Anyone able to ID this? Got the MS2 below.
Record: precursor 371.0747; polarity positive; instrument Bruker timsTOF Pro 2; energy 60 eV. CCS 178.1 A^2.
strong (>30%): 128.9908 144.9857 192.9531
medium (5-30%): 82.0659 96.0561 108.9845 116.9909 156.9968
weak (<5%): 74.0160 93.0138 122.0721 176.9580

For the [M+H]+ case the neutral comes to 371.0747 - 1.0073 = 370.0674 Da.
Within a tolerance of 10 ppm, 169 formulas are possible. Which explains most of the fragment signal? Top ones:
C16H20ClN2O2PS +0.7 ppm, 99%
C10H13F3N6O4S +0.9 ppm, 100%
C13H15FN6O2S2 -2.1 ppm, 100%
C15H16ClFN4O2S +2.1 ppm, 100%
C15H16ClFN4O2S or C10H13F3N6O4S? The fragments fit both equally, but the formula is C15H16ClFN4O2S (+2.1 ppm, RDBE 9).
Annotated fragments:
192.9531 C6H3ClFO2S+, loss of C9H14N4
128.9908 C6H3ClF+, loss of C9H14N4O2S
96.0561 C4H6N3+, loss of C11H11ClFNO2S
82.0659 C5H8N+, loss of C10H9ClFN3O2S
Likely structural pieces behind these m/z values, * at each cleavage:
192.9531 *S(=O)(=O)c1ccc(Cl)cc1F
128.9908 *c1ccc(Cl)cc1F
96.0561 *Nc1cccnn1
82.0659 *C1CCN(*)CC1
Annotation: O=S(=O)(c1ccc(Cl)cc1F)N1CCC(Nc2cccnn2)CC1, C15H16ClFN4O2S
